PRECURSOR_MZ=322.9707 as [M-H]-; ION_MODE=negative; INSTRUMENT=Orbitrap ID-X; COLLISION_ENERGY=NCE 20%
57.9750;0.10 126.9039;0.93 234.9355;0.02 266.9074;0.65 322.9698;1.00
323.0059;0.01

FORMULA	C9H13IN2OS
FRAGMENTS	266.9074 C5H4IN2OS-; 126.9039 I-
SMILES	c1(I)c(C)[nH]c(SCCCC)nc1=O
NAME	2-(butylsulfanyl)-5-iodo-6-methyl-4-pyrimidinol
